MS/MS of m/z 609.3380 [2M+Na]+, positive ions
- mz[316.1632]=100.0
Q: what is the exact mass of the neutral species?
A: 293.1739
Q: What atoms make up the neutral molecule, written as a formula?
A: C15H23N3O3
Q: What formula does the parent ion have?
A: C30H46N6NaO6+
Q: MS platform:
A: Bruker timsTOF Pro 2
Q: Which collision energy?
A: 20/40/60 eV combined
Q: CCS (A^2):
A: 245.2
